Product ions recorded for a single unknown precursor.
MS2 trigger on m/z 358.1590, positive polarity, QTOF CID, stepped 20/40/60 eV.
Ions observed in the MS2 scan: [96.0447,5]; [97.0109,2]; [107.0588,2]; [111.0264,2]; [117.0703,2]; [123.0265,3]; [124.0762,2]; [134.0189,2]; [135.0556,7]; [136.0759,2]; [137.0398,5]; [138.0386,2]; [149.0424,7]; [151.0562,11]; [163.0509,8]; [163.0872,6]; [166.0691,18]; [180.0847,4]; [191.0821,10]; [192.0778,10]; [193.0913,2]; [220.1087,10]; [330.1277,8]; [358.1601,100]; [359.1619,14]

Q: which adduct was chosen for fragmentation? [M+H]+. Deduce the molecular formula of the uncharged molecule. C19H23N3O2S. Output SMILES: CCC1c2ccsc2CCN1C(=O)Cn1cnc(C2CCC2)cc1=O. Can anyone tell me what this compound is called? 6-cyclobutyl-3-(2-{4-ethyl-4H,5H,6H,7H-thieno[3,2-c]pyridin-5-yl}-2-oxoethyl)-3,4-dihydropyrimidin-4-one.
